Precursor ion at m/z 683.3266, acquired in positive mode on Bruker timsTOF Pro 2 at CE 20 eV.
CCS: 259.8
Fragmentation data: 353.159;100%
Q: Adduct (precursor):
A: [2M+Na]+
Q: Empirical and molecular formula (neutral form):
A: C17H22N4O3
Q: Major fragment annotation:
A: 353.159 C17H22N4NaO3+
